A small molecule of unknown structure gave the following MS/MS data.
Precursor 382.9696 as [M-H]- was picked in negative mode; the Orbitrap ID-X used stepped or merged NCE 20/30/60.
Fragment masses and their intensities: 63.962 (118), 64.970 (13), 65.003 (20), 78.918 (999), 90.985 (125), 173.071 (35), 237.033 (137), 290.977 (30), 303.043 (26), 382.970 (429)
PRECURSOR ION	C14H12BrN2O4S-
FORMULA	C14H13BrN2O4S
GROUPS	amide; aniline nitrogen; sulfonamide; benzene ring; furan; aryl bromide
SMILES	c1cc(C(=O)Nc2cccc(N3CCCS3(=O)=O)c2)oc1Br
